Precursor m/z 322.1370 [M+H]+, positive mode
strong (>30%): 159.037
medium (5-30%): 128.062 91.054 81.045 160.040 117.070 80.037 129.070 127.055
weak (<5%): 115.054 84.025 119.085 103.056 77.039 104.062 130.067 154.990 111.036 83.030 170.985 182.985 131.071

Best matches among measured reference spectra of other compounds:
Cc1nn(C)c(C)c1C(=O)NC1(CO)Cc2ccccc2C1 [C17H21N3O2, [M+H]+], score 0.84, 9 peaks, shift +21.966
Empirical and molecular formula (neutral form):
C16H17F2N3O2
Q: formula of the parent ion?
C16H18F2N3O2+
Can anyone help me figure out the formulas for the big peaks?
159.037 C6H5F2N2O+; 128.062 C5H7FN3+; 91.054 C7H7+
Give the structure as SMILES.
c1(C(F)F)cc(C(=O)N2CCc3ccccc3C2CO)nn1C
Instrument:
Bruker timsTOF Pro 2
Which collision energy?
60 eV
Collision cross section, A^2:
171.8
